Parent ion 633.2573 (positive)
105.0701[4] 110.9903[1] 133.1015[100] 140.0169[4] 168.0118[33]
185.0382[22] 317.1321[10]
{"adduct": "[2M+H]+", "formula": "C17H20N2O2S", "precursor_ion": "C34H41N4O4S2+", "fragments": "317.1321 C17H21N2O2S+, 185.0382 C7H9N2O2S+, 168.0118 C7H6NO2S+, 140.0169 C6H6NOS+, 133.1015 C10H13+, 105.0701 C8H9+", "smiles": "CCc1ccc(C(C)NC(=O)CNC(=O)c2cccs2)cc1", "instrument": "Bruker timsTOF Pro 2", "collision_energy": "40 eV", "ccs": "240.0"}
